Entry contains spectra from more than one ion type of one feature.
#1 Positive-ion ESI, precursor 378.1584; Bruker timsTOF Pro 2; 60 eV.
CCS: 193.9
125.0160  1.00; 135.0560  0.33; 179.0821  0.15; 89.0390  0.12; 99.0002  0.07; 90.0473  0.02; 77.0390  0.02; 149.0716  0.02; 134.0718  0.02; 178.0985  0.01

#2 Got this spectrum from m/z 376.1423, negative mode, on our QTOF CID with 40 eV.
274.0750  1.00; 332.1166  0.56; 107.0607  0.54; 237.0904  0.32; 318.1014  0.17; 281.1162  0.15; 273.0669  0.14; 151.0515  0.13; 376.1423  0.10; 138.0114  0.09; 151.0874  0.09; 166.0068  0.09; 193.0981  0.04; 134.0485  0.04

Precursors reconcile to 377.1511 from 378.1584 as [M+H]+; 377.1496 from 376.1423 as [M-H]-.
1. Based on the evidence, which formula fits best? C19H24ClN3O3
2. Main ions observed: from the [M-H]- precursor, 332.1166 C17H19ClN3O2-; 318.1014 C16H17ClN3O2-; 274.0750 C14H13ClN3O-; 151.0515 C7H7N2O2-; 107.0607 C6H7N2-
3. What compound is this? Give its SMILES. CC1Cc2c(C(=O)N(CCCO)Cc3cccc(Cl)c3)n[nH]c2C(C)O1
